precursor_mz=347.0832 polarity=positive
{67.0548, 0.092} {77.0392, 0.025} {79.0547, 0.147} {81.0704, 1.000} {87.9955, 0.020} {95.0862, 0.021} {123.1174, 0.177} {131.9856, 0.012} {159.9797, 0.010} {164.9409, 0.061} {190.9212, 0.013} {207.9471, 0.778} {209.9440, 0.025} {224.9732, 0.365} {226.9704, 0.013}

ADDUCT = [M+H]+
FORMULA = C14H19ClN2O4S
FRAGMENTS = 224.9732 C5H6ClN2O4S+, 207.9471 C5H3ClNO4S+, 81.0704 C6H9+
SMILES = CC(NC(=O)c1cc(S(N)(=O)=O)c(Cl)o1)C1CC2CCC1C2
INSTRUMENT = Bruker timsTOF Pro 2
COLLISION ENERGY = 40 eV
CCS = 186.4
